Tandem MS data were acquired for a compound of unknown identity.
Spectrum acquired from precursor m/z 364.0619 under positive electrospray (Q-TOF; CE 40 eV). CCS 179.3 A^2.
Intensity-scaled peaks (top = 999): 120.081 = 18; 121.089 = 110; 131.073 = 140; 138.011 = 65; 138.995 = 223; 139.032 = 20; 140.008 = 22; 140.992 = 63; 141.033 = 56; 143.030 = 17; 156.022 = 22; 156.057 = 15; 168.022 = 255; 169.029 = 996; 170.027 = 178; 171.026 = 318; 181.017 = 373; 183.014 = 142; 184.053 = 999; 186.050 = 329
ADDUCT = [M+H]+
PRECURSOR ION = C17H16Cl2N3O2+
FORMULA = C17H15Cl2N3O2
GROUPS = methoxy, aniline nitrogen, benzene ring, aryl chloride
SMILES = COc1cc(Cl)c(C)cc1NCc1nnc(-c2ccccc2Cl)o1
NAME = 4-chloro-N-{[5-(2-chlorophenyl)-1,3,4-oxadiazol-2-yl]methyl}-2-methoxy-5-methylaniline
